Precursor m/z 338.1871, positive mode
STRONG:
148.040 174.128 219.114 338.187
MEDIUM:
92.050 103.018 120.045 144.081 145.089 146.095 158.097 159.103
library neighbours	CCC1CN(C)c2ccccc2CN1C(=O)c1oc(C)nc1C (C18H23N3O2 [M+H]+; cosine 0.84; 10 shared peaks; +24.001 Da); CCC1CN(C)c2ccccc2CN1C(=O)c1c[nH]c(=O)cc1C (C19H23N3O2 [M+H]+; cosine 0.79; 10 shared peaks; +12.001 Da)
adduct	[M+H]+
formula	C20H23N3O2
fragments	219.114 C12H15N2O2+; 174.128 C12H16N+; 148.040 C8H6NO2+
smiles	CCC1CN(C)c2ccccc2CN1C(=O)c1cccc(C(N)=O)c1
instrument	Bruker timsTOF Pro 2
collision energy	stepped 20/40/60 eV
ccs	179.5
